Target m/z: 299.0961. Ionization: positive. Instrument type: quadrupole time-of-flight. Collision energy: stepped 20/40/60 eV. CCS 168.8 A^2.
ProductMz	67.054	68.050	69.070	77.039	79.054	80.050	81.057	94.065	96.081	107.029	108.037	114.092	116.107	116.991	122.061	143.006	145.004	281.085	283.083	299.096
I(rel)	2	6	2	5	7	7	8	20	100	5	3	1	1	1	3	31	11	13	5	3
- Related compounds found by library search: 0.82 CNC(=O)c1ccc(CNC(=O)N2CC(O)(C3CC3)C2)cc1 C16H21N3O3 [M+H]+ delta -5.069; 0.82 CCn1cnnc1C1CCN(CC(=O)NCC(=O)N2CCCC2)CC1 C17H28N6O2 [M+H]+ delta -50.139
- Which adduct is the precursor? [M+H]+
- Candidate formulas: C9H13F3N4O4 (-0.2 ppm), C14H16ClFN2O2 (+1.3 ppm), C14H18O5S (+4.5 ppm), C11H16F2O7 (+8.1 ppm); 44 CHNOPSFCl formulas within 10 ppm
- Empirical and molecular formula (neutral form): C14H16ClFN2O2
- Give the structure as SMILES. O=C(NCc1ccc(Cl)cc1F)N1CC(O)C2(CC2)C1
